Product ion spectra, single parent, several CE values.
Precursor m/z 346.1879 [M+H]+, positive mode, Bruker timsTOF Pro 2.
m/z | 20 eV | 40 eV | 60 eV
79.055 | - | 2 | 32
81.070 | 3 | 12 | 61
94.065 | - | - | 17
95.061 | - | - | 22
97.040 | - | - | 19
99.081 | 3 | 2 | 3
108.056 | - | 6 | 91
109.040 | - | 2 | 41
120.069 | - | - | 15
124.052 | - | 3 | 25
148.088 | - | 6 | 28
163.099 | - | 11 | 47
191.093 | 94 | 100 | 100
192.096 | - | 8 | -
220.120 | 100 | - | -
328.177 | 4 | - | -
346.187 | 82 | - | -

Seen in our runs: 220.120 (C10H14N5O+) tops the low-energy scan, 191.093 (C9H11N4O+) tops the high-energy scan.
fragments	220.120 C10H14N5O+; 191.093 C9H11N4O+; 163.099 C8H11N4+; 148.088 C8H10N3+; 109.040 C5H5N2O+; 108.056 C5H6N3+; 97.040 C4H5N2O+; 95.061 C5H7N2+
formula	C17H23N5O3
smiles	CCC1CCC(C(=O)N2CC(C)(c3nnc(-c4cn(C)cn4)o3)C2)O1
